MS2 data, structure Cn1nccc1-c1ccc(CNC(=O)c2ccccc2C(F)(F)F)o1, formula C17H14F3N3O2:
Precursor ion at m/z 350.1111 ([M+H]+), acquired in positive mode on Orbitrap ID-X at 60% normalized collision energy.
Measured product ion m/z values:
79.018 = 3 [C5H3O+]; 79.054 = 6 [C6H7+]; 83.060 = 2 [C4H7N2+]; 92.049 = 4 [C6H6N+]; 104.049 = 5 [C7H6N+]; 106.065 = 10 [C7H8N+]; 109.039 = 3; 118.052 = 5 [C7H6N2+]; 119.060 = 3 [C7H7N2+]; 133.052 = 2 [C8H7NO+]; 133.076 = 15 [C8H9N2+]; 134.060 = 5 [C8H8NO+]; 145.026 = 14 [C7H4F3+]; 147.055 = 16 [C8H7N2O+]; 161.071 = 100 [C9H9N2O+]; 162.079 = 3 [C9H10N2O+]; 173.021 = 59 [C8H4F3O+]
